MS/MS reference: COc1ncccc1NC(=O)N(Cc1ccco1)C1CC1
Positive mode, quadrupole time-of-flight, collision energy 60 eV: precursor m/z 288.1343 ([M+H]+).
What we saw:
++ (5-30%):
91.0292,119.0242,81.0348,151.0503,108.0321,80.0367
+++ (above 30% of base peak):
136.0270,92.0370
CCS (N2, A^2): 169.1
